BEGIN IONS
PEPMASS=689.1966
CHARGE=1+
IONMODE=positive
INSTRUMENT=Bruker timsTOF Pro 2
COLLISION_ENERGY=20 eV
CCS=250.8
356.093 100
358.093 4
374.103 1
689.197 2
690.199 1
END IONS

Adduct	[2M+Na]+
Neutral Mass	333.1035
Formula	C17H19NO4S
Fragments	356.093 C17H19NNaO4S+
